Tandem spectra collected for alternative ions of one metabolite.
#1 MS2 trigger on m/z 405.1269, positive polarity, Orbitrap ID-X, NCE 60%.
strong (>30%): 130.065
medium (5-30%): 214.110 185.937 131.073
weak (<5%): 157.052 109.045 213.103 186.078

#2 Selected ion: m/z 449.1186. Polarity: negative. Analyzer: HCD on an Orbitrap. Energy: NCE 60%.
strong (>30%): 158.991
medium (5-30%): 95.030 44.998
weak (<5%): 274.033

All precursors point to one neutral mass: 404.1196 from 405.1269 as [M+H]+, 404.1204 from 449.1186 as [M+HCOO]-.
What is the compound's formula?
C20H21FN2O4S
Tentative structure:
COCCCNC(=O)Cn1cc(S(=O)(=O)c2ccc(F)cc2)c2ccccc21
